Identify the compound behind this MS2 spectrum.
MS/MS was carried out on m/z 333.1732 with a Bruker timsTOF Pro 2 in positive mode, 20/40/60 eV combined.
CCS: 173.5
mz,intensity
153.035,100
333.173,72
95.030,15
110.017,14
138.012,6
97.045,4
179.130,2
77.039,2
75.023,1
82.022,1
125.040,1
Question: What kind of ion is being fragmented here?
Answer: [M+H]+
Question: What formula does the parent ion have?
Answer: C17H22FN4O2+
Question: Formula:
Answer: C17H21FN4O2
Question: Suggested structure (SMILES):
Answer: CCn1cnnc1C1CCN(C(=O)c2cc(F)ccc2OC)CC1
